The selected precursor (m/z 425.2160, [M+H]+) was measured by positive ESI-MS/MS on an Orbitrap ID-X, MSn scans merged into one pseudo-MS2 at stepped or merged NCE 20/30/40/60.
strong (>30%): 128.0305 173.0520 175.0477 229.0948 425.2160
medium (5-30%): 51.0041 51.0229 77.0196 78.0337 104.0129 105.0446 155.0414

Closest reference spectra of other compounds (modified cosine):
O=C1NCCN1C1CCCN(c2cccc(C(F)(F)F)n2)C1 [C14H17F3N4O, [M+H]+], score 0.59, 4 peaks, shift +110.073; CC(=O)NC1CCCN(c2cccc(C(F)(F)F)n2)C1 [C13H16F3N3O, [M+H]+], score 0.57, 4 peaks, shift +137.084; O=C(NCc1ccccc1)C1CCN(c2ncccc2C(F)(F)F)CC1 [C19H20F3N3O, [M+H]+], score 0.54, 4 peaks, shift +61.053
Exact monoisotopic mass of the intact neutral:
424.2086
Formula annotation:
C21H27F3N4O2
What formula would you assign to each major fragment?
229.0948 C11H12F3N2+; 175.0477 C7H6F3N2+; 128.0305 C6H4F2N+; 78.0337 C5H4N+; 51.0041 CHF2+
What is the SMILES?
CC(=O)N1CCN(CC#CCOC2CCN(c3cccc(C(F)(F)F)n3)CC2)CC1
